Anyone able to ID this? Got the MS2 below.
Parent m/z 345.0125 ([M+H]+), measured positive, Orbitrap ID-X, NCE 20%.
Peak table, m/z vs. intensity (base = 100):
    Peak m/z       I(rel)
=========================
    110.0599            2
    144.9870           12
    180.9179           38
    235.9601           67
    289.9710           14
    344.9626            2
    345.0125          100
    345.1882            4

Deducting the [M+H]+ adduct from the precursor gives 345.0125 - 1.0073 = 344.0052 Da.
Got 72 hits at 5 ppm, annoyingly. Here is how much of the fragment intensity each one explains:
C12H13N2O4PS2 -0.6 ppm, 100%
C11H9FN4O4S2 +0.9 ppm, 72%
C13H13ClN2O3S2 -1.1 ppm, 100%
C8H14Cl2N6OS2 +1.4 ppm, 90%
C11H13Cl2F2N2O2P -2.2 ppm, 91%
Fragments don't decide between C13H13ClN2O3S2 and C12H13N2O4PS2 here. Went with C13H13ClN2O3S2 (-1.1 ppm, RDBE 8).
Consistent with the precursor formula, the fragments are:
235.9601 C7H7ClNO2S2+, loss of C6H7NO
180.9179 C4H2ClO2S2+, loss of C9H12N2O
These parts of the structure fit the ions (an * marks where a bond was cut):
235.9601 *C1CN(S(=O)(=O)c2ccc(Cl)s2)C1
180.9179 *S(=O)(=O)c1ccc(Cl)s1
The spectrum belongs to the C13H13ClN2O3S2 compound Cc1cc(OC2CN(S(=O)(=O)c3ccc(Cl)s3)C2)ccn1.
